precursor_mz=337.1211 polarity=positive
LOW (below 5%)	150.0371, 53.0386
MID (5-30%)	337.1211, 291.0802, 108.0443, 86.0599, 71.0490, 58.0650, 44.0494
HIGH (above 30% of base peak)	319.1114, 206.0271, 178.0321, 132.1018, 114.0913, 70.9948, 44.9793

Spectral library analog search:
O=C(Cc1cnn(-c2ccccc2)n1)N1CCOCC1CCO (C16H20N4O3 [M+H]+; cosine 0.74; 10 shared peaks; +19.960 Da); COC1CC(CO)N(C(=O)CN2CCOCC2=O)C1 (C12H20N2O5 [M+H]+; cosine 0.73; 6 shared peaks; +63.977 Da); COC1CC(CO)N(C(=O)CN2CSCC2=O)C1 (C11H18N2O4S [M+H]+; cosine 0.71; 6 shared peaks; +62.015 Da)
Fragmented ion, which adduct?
[M+H]+
Formula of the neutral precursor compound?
C16H20N2O4S
Groups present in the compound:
amide, alcohol, morpholine, furan, thiazole
Inferred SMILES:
Cc1ccc(-c2nc(CC(=O)N3CCOCC3CCO)cs2)o1
MS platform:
Orbitrap ID-X, MSn scans merged into one pseudo-MS2
Collision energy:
NCE 20/30/40/60 merged
